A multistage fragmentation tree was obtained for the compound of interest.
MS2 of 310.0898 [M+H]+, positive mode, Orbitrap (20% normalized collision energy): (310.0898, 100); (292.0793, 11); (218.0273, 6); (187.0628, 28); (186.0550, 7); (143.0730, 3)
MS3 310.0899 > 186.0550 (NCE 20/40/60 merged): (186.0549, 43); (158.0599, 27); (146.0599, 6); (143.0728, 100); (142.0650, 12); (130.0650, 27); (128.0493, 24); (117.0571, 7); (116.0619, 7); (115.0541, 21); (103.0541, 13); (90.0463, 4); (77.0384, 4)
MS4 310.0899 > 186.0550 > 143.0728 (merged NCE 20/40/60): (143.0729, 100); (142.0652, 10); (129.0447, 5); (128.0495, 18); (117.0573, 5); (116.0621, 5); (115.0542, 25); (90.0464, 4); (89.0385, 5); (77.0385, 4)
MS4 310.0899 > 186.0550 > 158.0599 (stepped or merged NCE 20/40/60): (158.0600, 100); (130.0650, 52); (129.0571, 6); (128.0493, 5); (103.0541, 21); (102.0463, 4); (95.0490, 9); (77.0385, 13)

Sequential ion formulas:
C18H16NO2S+ -(C7H8S)-> C11H8NO2+ -(CO)-> C10H8NO+
- State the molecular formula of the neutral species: C18H15NO2S
- Identify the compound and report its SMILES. Cc1ccc(SCc2nc3ccccc3cc2C(=O)O)cc1
